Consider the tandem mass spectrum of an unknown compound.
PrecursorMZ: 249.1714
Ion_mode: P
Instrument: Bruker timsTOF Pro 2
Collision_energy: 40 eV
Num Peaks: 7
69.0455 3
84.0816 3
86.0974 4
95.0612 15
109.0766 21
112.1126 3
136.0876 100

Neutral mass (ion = [M+H]+): 249.1714 - 1.0073 = 248.1641 Da.
Even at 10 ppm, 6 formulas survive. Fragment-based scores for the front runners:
C13H20N4O +1.7 ppm, 100%
C10H21FN4O2 -2.9 ppm, 100%
C13H28S2 +3.5 ppm, 0%
C11H25N2O2P -5.0 ppm, 76%
C12H25ClN2O -5.7 ppm, 74%
Tie-break: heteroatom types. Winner C13H20N4O (+1.7 ppm, RDBE 6); runner-up C10H21FN4O2 needs more element kinds.
Reading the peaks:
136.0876 C7H10N3+, loss of C6H11NO
112.1126 C7H14N+, loss of C6H7N3O
109.0766 C6H9N2+, loss of C7H12N2O
95.0612 C5H7N2+, loss of C8H14N2O
86.0974 C5H12N+, loss of C8H9N3O
69.0455 C3H5N2+, loss of C10H16N2O
This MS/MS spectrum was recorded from n1c(NC(C)C(=O)N2CCCCC2)ccnc1C, which has the formula C13H20N4O.
